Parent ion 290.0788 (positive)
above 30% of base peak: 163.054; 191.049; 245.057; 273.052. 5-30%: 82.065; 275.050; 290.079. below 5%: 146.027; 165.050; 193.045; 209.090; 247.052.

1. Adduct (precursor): [M+H]+
2. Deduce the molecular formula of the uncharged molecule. C8H14F3N3O3S
3. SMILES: NS(=O)(=O)N1CCC(C(=O)NCC(F)(F)F)CC1
4. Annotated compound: 1-sulfamoyl-N-(2,2,2-trifluoroethyl)piperidine-4-carboxamide
5. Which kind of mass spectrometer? Bruker timsTOF Pro 2
6. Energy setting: 20 eV
7. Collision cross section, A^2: 156.7
